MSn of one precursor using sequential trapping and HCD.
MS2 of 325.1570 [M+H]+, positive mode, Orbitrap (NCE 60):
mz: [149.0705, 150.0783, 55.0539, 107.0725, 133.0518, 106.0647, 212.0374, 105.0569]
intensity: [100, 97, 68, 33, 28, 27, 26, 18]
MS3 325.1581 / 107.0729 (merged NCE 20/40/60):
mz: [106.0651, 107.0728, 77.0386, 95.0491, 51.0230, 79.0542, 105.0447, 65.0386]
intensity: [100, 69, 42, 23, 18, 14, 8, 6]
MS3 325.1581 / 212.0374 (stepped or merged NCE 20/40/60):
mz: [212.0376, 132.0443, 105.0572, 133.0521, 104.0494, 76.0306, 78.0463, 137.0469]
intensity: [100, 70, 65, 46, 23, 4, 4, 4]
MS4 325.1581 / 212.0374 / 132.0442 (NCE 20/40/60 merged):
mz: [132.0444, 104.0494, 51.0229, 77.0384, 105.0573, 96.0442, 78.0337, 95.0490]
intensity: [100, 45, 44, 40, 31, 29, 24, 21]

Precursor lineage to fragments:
C16H25N2O3S+, minus C9H16NO3S gives C7H9N+
C16H25N2O3S+, minus C7H15N gives C9H10NO3S+, minus CH4O2S gives C8H6NO+
Question: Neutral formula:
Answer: C16H24N2O3S
Question: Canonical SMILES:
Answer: c1cc(C(=O)NC2CCCCCC2)ccc1N(C)S(C)(=O)=O
